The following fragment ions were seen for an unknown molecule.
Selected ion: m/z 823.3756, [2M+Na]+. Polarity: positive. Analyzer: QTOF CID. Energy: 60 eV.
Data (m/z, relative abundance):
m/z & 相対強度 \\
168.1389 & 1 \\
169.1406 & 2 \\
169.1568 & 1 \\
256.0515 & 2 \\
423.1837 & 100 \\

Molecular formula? C21H28N4O2S. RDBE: 10. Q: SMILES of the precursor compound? C1OCCN(Cc2nnc(C(=O)NCc3ccc(C)cc3)s2)CC12CCCC2. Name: N-[(4-methylphenyl)methyl]-5-({7-oxa-10-azaspiro[4.6]undecan-10-yl}methyl)-1,3,4-thiadiazole-2-carboxamide.
